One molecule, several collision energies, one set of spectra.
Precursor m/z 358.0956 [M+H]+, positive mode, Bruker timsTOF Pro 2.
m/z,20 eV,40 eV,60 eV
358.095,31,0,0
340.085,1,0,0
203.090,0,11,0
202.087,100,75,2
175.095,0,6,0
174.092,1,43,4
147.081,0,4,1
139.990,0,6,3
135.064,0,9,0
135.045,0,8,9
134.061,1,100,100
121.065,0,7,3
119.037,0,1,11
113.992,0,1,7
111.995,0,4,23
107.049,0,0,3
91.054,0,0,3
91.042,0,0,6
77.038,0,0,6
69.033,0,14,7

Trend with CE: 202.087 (C12H12NO2+) dominant early, 134.061 (C8H8NO+) dominant late.
Base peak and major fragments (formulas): 202.087 C12H12NO2+; 174.092 C11H12NO+; 134.061 C8H8NO+; 111.995 C5H3ClN+
Molecular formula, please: C18H16ClN3O3
Title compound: 5-chloro-N-{2-[2-(4-methoxyphenyl)-1,3-oxazol-4-yl]ethyl}pyridine-2-carboxamide
Best-matching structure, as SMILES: COc1ccc(-c2nc(CCNC(=O)c3ccc(Cl)cn3)co2)cc1
